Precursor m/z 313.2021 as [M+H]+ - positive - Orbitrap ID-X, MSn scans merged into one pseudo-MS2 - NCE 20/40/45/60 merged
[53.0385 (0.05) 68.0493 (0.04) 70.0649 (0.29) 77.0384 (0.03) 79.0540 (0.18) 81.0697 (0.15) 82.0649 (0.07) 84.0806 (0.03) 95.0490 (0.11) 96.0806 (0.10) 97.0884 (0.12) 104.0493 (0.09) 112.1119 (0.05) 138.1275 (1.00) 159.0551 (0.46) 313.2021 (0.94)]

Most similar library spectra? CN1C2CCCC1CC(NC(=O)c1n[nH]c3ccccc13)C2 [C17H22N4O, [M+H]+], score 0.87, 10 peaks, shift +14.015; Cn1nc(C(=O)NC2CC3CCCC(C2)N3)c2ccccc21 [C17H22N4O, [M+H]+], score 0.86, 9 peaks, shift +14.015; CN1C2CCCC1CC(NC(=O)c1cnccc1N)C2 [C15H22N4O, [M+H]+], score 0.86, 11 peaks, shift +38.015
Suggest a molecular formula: C18H24N4O
Fragment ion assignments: 159.0551 C9H7N2O+, 138.1275 C9H16N+, 97.0884 C6H11N+, 96.0806 C6H10N+, 82.0649 C5H8N+, 81.0697 C6H9+, 79.0540 C6H7+, 70.0649 C4H8N+
Structural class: Indazoles
Compound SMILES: CN1C2CCCC1CC(NC(=O)c1nn(C)c3ccccc13)C2
What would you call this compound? granisetron
